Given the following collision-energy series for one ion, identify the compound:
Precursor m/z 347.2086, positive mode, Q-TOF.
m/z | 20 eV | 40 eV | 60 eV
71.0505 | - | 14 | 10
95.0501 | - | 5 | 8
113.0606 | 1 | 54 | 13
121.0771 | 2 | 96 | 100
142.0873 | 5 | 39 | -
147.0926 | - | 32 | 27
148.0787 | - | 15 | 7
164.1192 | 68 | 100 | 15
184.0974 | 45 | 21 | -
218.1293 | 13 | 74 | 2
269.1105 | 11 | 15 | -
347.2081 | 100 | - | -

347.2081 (C18H27N4O3+) is most intense at low collision energy but is overtaken by 121.0771 (C7H9N2+) at high collision energy.
Adduct: [M+H]+
Fragments: 218.1293 C12H16N3O+, 184.0974 C9H14NO3+, 164.1192 C9H14N3+, 147.0926 C9H11N2+, 142.0873 C7H12NO2+, 121.0771 C7H9N2+, 113.0606 C6H9O2+, 71.0505 C4H7O+
Formula: C18H26N4O3
Smiles: O=C(CC1CCCO1)NCCC(=O)N1CCN(c2ccccn2)CC1
